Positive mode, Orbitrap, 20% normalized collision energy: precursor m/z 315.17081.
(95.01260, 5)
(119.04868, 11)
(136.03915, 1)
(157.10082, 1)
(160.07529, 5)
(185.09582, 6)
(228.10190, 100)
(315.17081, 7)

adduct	[M+H]+
neutral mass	314.1630
formula	C18H22N2O3
fragments	228.10190 C14H14NO2+; 185.09582 C13H13O+; 160.07529 C10H10NO+; 95.01260 C5H3O2+
neutral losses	C4H9NO (morpholine) to 228.10190
smiles	C1CN(C(CNC(=O)c2ccco2)c2ccc(C)cc2)CCO1
